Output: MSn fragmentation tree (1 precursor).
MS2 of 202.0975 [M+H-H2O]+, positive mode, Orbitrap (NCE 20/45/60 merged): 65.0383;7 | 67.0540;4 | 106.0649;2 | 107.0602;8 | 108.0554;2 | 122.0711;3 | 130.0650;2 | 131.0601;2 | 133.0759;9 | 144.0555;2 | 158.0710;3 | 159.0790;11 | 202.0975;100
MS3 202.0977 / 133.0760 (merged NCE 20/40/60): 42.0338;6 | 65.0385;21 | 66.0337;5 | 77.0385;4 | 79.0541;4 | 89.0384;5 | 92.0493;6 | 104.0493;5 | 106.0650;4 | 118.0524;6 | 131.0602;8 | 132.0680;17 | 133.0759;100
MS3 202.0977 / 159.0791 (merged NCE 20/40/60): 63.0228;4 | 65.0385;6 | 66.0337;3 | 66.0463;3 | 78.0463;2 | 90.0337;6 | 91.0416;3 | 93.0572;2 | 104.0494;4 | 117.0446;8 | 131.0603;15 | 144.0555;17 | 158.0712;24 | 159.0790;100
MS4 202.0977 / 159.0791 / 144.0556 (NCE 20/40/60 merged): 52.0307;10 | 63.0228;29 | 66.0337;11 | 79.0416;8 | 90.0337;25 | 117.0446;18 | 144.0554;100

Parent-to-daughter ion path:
C11H12N3O+, minus C2H3O gives C9H9N3+, minus CH3 gives C8H6N3+
Proposed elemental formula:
C11H13N3O2
Give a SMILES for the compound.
Cc1cc(C(=O)O)c(C)n1-c1ccn(C)n1
